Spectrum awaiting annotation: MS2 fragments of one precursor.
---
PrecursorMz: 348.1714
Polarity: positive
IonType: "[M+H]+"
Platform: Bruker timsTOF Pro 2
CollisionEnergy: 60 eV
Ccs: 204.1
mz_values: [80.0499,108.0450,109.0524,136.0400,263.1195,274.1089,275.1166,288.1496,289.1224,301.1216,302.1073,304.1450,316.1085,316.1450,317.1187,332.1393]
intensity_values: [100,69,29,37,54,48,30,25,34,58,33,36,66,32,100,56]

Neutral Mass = 347.1634
Formula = C21H21N3O2
Rdbe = 13
Smiles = CN(C)c1ccc(-c2cccc(NC(=O)c3ccn(C)c(=O)c3)c2)cc1
